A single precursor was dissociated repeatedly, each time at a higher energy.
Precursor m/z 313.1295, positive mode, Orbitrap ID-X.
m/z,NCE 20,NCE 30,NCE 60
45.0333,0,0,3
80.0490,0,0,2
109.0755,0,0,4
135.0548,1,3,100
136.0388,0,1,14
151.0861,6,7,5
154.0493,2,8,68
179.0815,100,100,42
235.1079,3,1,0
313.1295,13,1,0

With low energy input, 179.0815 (C9H11N2O2+) is the prominent product ion; with high energy input, 135.0548 (C7H7N2O+) is.
adduct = [M+H]+
fragments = 179.0815 C9H11N2O2+; 136.0388 C7H6NO2+; 135.0548 C7H7N2O+
formula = C16H16N4O3
smiles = Cn1cccc(C(=O)NCCn2cc(-c3ccco3)cn2)c1=O
